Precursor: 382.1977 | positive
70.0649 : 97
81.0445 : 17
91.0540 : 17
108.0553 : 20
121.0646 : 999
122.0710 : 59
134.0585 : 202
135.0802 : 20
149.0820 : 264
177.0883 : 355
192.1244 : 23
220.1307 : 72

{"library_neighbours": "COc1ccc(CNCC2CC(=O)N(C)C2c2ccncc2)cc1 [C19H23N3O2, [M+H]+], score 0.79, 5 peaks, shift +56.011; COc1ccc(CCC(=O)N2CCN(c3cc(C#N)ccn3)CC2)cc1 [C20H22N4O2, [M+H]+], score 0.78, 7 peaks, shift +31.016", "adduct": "[M+H]+", "neutral_mass": "381.1913", "formula": "C19H23N7O2", "fragments": "220.1307 C9H14N7+, 177.0883 C7H9N6+, 121.0646 C8H9O+, 70.0649 C4H8N+", "rdbe": "12", "groups": "amide; methoxy; benzene ring; piperazine; pyrimidine", "smiles": "COc1ccc(CCC(=O)N2CCN(c3ncnc4c3nnn4C)CC2)cc1", "instrument": "Orbitrap ID-X", "collision_energy": "NCE 60%"}
